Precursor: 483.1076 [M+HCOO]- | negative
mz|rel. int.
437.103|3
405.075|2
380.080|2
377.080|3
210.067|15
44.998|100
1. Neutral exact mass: 438.1095
2. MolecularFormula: C22H19ClN4O4
3. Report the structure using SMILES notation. COc1cc(CNc2cccc(-c3nc4ncccc4o3)c2)cc(Cl)c1OCC(N)=O
4. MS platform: Orbitrap ID-X
5. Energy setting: stepped or merged NCE 15/20/60
